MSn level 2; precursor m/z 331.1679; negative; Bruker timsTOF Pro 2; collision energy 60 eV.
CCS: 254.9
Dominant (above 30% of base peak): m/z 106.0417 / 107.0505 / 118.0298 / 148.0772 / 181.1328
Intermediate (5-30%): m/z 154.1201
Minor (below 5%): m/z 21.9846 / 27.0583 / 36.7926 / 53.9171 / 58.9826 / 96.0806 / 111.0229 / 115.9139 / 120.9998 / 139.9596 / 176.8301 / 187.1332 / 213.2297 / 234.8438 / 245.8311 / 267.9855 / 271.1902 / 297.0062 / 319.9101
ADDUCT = [M-H]-
CANDIDATE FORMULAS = C15H25FN2O5 (+1.3 ppm), C8H23ClF2N10 (-3.6 ppm), C9H26FN6O4P (+4.4 ppm), C18H24N2O4 (+4.7 ppm), C12H25N6O3P (+7.8 ppm); 35 CHNOPSFCl formulas within 10 ppm
FORMULA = C18H24N2O4
FRAGMENTS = 118.0298 C7H4NO-, 107.0505 C7H7O-, 106.0417 C7H6O-
SMILES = CC1CCN(CC(=O)N2CCOc3ccccc3C2C(=O)O)CC1
